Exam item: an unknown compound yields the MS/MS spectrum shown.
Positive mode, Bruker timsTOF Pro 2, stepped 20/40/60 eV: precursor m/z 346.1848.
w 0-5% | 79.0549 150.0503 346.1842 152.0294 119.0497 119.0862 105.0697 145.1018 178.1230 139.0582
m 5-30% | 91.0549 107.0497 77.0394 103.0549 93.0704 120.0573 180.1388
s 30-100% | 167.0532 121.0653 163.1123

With [M+H]+ as the ion type, we get M = 346.1848 - 1.0073 = 345.1775.
Elemental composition C20H27NO2S (+3.7 ppm, RDBE 8), picked from 38 formulas within 10 ppm.
Fragments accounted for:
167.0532 C9H11OS+, loss of C11H17NO
163.1123 C11H15O+, loss of C9H13NOS
121.0653 C8H9O+, loss of C12H19NOS
107.0497 C7H7O+, loss of C13H21NOS
91.0549 C7H7+, loss of C13H21NO2S; benzyl/tropylium
Bond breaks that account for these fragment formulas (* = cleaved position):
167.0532 *C(C)c1ccc(S(C)=O)cc1
163.1123 *Cc1cccc(OCC(C)C)c1
121.0653 *COc1cccc(C*)c1
91.0549 *Cc1cccc(*)c1
The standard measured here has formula C20H27NO2S and structure CC(C)COc1cccc(CNC(C)c2ccc(S(C)=O)cc2)c1.
A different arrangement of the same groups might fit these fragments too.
